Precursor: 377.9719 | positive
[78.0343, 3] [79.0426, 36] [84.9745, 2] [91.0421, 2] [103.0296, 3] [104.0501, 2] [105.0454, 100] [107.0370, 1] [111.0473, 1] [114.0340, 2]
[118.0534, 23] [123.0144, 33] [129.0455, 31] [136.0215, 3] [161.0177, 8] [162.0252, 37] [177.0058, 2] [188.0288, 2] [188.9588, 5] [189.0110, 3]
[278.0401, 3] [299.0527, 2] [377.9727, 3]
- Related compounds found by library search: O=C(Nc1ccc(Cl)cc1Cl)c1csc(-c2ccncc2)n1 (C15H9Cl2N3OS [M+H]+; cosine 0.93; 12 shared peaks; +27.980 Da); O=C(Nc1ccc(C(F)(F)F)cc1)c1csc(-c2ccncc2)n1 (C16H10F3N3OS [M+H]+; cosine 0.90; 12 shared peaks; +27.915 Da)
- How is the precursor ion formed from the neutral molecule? [M+H]+
- Give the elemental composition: C15H9BrFN3OS
- Top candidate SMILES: O=C(Nc1ccc(Br)cc1F)c1csc(-c2ccncc2)n1
- MS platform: Bruker timsTOF Pro 2
- Energy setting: 60 eV
